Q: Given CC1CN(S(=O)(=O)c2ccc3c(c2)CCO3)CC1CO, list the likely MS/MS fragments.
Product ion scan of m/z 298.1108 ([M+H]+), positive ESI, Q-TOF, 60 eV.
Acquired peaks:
- Small (0-5%): 96.0814
- Medium (5-30%): 135.0448,107.0500,77.0392
- Large (30-100%): 91.0550,119.0499
CCS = 163.6
